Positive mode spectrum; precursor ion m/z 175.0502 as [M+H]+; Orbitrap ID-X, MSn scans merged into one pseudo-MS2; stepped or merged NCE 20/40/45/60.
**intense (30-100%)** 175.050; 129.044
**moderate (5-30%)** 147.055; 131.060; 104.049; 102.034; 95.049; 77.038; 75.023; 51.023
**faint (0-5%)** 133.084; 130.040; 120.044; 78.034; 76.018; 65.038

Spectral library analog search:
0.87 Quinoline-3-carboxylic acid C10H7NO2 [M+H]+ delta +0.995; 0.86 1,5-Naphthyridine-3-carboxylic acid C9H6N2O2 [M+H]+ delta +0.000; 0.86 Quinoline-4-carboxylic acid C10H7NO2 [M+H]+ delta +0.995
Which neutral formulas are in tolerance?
C9H6N2O2 (0.0 ppm), C6H10ClF3 (+3.5 ppm), C4H7ClN6 (+4.9 ppm)
Elemental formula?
C9H6N2O2
Diagnostic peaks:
77.038 = phenyl
Top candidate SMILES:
OC(=O)c1ccc2nccnc2c1
Putative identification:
Quinoxaline-6-carboxylic acid
